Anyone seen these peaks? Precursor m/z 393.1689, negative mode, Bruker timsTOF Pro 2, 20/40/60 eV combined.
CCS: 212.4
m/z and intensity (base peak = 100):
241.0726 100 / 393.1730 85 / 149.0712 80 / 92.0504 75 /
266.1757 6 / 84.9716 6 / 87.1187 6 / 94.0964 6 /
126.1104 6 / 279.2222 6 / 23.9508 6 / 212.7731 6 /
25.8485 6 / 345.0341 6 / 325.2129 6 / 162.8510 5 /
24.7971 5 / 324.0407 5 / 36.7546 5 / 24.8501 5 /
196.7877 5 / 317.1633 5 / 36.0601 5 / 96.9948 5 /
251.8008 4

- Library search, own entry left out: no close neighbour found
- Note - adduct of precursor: [M-H]-
- Formula: C20H22N6O3
- Annotate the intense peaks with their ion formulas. 241.0726 C12H9N4O2-; 149.0712 C8H9N2O-; 92.0504 C6H6N-
- Enter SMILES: CNC(=O)c1ccc(NC(=O)CCc2c(C)nc3c(C(N)=O)cnn3c2C)cc1
- Any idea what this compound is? 5,7-dimethyl-6-(2-{[4-(methylcarbamoyl)phenyl]carbamoyl}ethyl)pyrazolo[1,5-a]pyrimidine-3-carboxamide
